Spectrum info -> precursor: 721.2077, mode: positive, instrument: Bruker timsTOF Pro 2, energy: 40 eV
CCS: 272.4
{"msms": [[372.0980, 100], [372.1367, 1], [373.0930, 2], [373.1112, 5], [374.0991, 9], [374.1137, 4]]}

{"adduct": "[2M+Na]+", "formula": "C16H19N3O4S"}
